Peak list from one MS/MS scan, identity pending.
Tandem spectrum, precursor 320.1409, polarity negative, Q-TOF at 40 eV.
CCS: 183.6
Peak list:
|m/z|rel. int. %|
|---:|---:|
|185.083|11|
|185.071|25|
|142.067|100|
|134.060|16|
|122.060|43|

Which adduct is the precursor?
[M-H]-
Assign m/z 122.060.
C7H8NO-
Formula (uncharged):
C19H19N3O2
Degrees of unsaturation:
12
Candidate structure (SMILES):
c1(C)cc(C(=O)NCc2c(C)cc(C)[nH]c2=O)c2ccccc2n1
What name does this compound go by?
N-[(4,6-dimethyl-2-oxo-1,2-dihydropyridin-3-yl)methyl]-2-methylquinoline-4-carboxamide
